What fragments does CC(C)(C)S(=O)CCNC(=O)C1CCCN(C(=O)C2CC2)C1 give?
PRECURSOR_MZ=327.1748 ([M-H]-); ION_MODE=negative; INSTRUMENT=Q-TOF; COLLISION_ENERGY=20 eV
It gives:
Big peaks | 253.102,271.113
Mid-size peaks | 195.113,253.108,270.106,327.175
Small peaks | 221.130
CCS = 185.1
